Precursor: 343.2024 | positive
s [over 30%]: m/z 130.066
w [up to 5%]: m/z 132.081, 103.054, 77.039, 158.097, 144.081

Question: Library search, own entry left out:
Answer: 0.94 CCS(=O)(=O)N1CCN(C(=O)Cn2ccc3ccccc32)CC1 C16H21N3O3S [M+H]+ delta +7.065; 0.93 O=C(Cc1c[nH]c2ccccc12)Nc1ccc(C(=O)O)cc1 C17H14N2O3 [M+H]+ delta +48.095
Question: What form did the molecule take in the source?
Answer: [M+H]+
Question: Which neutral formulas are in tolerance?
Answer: C20H26N2O3 (+2.3 ppm), C10H27FN8O2S (-3.1 ppm), C18H23FN6 (-5.0 ppm), C16H32ClFO4 (-6.4 ppm), C14H31ClN2O5 (+8.7 ppm); 39 CHNOPSFCl formulas within 10 ppm
Question: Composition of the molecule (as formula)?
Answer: C20H26N2O3
Question: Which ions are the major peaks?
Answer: 132.081 C9H10N+; 130.066 C9H8N+
Question: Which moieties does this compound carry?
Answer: amide, alcohol, benzene ring, indole, piperidine
Question: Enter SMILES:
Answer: CCOC1CC(O)C12CCN(C(=O)Cn1ccc3ccccc31)CC2
Question: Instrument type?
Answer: Bruker timsTOF Pro 2
Question: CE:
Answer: 40 eV
Question: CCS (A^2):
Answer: 186.2
